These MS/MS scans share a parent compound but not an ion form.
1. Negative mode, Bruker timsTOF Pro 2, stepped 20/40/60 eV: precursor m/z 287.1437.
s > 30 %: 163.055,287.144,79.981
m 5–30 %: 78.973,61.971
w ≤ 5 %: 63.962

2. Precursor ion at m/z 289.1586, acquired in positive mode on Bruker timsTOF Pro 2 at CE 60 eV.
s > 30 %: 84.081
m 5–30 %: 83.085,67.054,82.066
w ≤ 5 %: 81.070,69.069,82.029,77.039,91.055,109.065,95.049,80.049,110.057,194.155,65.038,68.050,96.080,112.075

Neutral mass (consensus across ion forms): 288.1510 from 287.1437 as [M-H]-, 288.1513 from 289.1586 as [M+H]+
Question: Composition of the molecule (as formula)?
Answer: C13H24N2O3S
Question: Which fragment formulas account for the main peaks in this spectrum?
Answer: from the [M-H]- precursor, 163.055 C5H11N2O2S-, 79.981 H2NO2S-, 78.973 HNO2S-, 63.962 O2S-, 61.971 NOS-
Question: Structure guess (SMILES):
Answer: CC(C)(CC(=O)N1CCCC(S(N)(=O)=O)C1)C1CC1
